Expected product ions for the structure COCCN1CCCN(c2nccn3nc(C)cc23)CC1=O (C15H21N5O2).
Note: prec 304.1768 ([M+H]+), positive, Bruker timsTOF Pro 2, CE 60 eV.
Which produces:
84.0812,70 [C5H10N+];107.0609,38 [C6H7N2+];120.0559,72 [C6H6N3+];132.0562,47 [C7H6N3+];133.0633,36;134.0711,65 [C7H8N3+];161.0824,100 [C8H9N4+];175.0981,47 [C9H11N4+]
